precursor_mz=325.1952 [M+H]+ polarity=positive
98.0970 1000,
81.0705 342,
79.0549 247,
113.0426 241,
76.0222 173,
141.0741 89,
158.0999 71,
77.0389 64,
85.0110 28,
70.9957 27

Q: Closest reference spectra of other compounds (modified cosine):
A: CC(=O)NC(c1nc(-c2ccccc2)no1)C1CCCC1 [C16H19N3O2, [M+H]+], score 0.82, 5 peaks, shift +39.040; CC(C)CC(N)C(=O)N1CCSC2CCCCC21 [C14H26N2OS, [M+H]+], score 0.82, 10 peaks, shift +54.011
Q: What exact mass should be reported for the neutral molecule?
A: 324.1871
Q: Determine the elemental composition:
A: C17H28N2O2S
Q: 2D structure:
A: CC(=O)NC(CC1CCC1)C(=O)N1CCSC2CCCCC21
Q: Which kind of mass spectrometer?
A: Bruker timsTOF Pro 2
Q: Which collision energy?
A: 60 eV
Q: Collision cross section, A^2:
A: 179.9
